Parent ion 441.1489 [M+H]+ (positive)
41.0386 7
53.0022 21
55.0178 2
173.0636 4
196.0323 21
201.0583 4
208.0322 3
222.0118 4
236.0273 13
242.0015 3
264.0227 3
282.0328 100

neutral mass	440.1415
candidate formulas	C23H22ClFN4O2 (+0.2 ppm), C16H22ClFN10S (-1.3 ppm), C19H20F4N6S (+2.3 ppm); 133 CHNOPSFCl formulas within 5 ppm
formula	C23H22ClFN4O2
groups	amide, benzene ring, pyridine, piperazine, aryl fluoride, aryl chloride
smiles	c1(Cl)cc2c(cc1F)c(=O)c(C(=O)N1CCN(c3cnccc3C)CC1)cn2C1CC1
instrument	Orbitrap ID-X
collision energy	NCE 60
